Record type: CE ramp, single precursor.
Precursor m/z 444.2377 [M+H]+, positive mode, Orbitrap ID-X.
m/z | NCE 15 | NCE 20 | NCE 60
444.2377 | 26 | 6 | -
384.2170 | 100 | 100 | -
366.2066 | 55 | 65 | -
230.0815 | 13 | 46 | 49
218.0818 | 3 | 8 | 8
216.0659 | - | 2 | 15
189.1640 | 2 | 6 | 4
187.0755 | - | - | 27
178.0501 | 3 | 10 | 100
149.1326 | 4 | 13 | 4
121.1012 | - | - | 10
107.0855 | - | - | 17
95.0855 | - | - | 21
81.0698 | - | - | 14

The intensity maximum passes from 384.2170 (C23H30NO4+) at low energy to 178.0501 (C9H8NO3+) at high energy.
Question: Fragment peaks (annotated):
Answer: 384.2170 C23H30NO4+, 366.2066 C23H28NO3+, 230.0815 C13H12NO3+, 216.0659 C12H10NO3+, 187.0755 C12H11O2+, 178.0501 C9H8NO3+, 149.1326 C11H17+, 121.1012 C9H13+
Question: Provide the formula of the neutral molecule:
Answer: C25H33NO6
Question: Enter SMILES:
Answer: CC(=O)OC1C(O)CC2(C)C(CCC(C)C23Cc2c(O)cc4c(c2O3)CNC4=O)C1(C)C
Question: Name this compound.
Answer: Chartarlactam K
Question: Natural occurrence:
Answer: Stachybotrys chartarum
